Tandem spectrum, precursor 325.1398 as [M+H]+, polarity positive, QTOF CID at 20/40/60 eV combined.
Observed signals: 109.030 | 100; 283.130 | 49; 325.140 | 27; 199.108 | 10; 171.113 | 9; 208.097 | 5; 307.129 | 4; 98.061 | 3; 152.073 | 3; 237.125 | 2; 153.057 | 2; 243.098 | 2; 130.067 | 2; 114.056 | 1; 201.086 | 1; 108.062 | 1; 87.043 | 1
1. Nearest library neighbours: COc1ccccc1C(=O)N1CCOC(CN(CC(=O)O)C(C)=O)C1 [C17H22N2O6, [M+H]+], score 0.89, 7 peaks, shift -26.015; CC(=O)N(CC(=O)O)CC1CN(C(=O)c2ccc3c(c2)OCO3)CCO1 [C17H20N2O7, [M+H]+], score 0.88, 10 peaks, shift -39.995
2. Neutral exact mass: 324.1321
3. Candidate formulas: C14H26FO3PS (+0.3 ppm), C15H20N2O6 (+1.2 ppm), C14H25ClO6 (-4.5 ppm), C10H20F4N2O5 (+5.2 ppm), C15H21ClN4O2 (-8.6 ppm); 49 CHNOPSFCl formulas within 10 ppm
4. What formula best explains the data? C15H20N2O6
5. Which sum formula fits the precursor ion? C15H21N2O6+
6. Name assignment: 2-(N-{[4-(2-methylfuran-3-carbonyl)morpholin-2-yl]methyl}acetamido)acetic acid
7. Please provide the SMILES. CC(=O)N(CC(=O)O)CC1CN(C(=O)c2ccoc2C)CCO1
